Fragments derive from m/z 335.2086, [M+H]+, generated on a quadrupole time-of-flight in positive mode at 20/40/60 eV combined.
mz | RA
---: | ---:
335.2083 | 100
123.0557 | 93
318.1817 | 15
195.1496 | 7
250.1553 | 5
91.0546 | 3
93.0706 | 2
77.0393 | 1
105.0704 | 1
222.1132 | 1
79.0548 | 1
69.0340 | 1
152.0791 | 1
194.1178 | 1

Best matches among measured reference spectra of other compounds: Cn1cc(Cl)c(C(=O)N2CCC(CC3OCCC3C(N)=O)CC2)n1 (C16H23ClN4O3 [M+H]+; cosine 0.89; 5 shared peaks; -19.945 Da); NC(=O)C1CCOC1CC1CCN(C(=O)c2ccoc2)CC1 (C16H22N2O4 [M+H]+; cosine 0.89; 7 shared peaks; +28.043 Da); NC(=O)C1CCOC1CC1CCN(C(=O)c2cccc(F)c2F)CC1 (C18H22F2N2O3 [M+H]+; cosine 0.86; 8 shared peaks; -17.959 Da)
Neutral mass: 334.2005
Top-ranked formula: C17H26N4O3
Putative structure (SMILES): Cc1cc(C(=O)N2CCC(CC3OCCC3C(N)=O)CC2)n(C)n1
